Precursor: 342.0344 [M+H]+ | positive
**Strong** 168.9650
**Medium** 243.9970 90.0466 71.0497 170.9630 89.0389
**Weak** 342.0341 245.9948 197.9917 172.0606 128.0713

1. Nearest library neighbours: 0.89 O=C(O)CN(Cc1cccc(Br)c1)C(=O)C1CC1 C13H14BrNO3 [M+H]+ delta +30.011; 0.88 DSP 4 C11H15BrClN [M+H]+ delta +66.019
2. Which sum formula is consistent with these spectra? C14H16BrNO4
3. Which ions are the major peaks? 243.9970 C9H11BrNO2+; 168.9650 C7H6Br+; 90.0466 C7H6+; 89.0389 C7H5+; 71.0497 C4H7O+
4. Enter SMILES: O=C(O)CN(Cc1cccc(Br)c1)C(=O)C1CCCO1
5. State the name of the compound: 2-{N-[(3-bromophenyl)methyl]-1-[(2S)-oxolan-2-yl]formamido}acetic acid
6. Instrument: Bruker timsTOF Pro 2
7. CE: stepped 20/40/60 eV
8. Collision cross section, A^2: 169.4
